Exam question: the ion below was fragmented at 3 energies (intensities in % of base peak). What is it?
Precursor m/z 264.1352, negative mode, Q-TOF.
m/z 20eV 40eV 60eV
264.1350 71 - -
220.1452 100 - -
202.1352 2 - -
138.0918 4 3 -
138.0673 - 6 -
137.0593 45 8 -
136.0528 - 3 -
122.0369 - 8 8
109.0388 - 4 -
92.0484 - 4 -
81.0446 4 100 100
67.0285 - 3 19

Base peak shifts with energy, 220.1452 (C12H18N3O-) first, then 81.0446 (C4H5N2-) at the top of the ramp.
- The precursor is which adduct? [M-H]-
- Identify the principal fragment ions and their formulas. 220.1452 C12H18N3O-, 137.0593 C8H9O2-, 81.0446 C4H5N2-, 67.0285 C3H3N2-
- What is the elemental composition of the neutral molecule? C13H19N3O3
- In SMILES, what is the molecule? C(=O)(c1cncn1C)N(CC(=O)O)C1CCCCC1
